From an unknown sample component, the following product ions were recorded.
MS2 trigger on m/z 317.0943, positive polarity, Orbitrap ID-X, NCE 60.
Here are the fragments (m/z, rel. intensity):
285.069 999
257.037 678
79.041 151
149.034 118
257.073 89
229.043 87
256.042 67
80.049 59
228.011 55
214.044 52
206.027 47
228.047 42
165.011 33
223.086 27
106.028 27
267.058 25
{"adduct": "[M+H]+", "neutral_losses": "CH4O (methanol) to 285.069", "formula": "C16H16N2O3S", "groups": "ester, amide, methoxy, pyridine, thiophene", "smiles": "COC(=O)c1c(NC(=O)c2ccncc2)sc2c1CCCC2"}
